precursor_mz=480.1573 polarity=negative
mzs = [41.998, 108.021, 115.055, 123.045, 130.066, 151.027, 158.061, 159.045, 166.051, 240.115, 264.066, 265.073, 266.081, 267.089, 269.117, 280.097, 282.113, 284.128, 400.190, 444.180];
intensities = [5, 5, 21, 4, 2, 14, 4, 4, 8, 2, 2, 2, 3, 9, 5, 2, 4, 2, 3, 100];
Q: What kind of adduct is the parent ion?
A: [M+Cl]-
Q: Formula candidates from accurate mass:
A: C20H30ClF2N5S (+0.1 ppm), C27H27NO5 (-2.3 ppm), C20H33ClN3O4P (-4.1 ppm), C17H36NO8PS (-4.6 ppm); 80 CHNOPSFCl formulas within 5 ppm
Q: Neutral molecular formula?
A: C27H27NO5
Q: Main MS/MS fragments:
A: 444.180 C27H26NO5-, 269.117 C17H17O3-, 267.089 C16H13NO3-, 166.051 C8H8NO3-, 115.055 C9H7-
Q: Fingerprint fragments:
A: 41.998 = cyanate
Q: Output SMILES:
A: COc1ccc(C(=O)NC2(C(=O)O)Cc3ccccc3C2)cc1OCCc1cccc(C)c1
Q: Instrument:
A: Orbitrap ID-X, MSn scans merged into one pseudo-MS2
Q: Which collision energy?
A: NCE 15/20/40/60 merged
